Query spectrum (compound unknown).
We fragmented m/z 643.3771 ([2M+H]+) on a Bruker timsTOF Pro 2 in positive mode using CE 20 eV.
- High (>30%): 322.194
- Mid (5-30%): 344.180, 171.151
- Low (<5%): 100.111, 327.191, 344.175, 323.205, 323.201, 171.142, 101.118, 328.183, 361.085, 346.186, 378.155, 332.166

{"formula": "C17H24FN3O2", "groups": "amide, urea, benzene ring, piperidine, aryl fluoride", "smiles": "CC(NC(=O)NCc1cccc(F)c1)C(=O)N1CCCCC1C"}
